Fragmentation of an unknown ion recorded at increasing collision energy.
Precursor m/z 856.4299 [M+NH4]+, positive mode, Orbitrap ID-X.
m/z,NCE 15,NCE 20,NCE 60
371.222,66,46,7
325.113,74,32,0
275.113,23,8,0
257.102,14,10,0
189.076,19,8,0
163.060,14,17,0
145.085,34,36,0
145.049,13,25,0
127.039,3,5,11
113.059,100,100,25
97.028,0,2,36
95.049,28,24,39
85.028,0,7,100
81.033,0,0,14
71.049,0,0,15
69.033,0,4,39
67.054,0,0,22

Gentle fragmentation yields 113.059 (C6H9O2+) as the main ion, while stronger fragmentation makes 85.028 (C4H5O2+) the main ion.
Question: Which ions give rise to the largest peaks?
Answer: 371.222 C23H31O4+, 325.113 C12H21O10+, 275.113 C12H19O7+, 257.102 C12H17O6+, 189.076 C8H13O5+, 163.060 C6H11O5+, 145.085 C7H13O3+, 145.049 C6H9O4+
Question: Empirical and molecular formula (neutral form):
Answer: C42H62O17
Question: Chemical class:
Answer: Organic oxygen compounds > Organooxygen compounds > Carbohydrates and carbohydrate conjugates
Question: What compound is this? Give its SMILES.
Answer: C1(O)C(OCC2OC(OC3C(C)OC(OC4CCC5(C)C(CCC67OC68CC=C(C6=CC(=O)OC6)C8(C)CCC57)C4)CC3OC)C(O)C(O)C2O)OC(CO)C(O)C1O
Question: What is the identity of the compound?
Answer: Dehydroadynerigenin beta-neritrioside
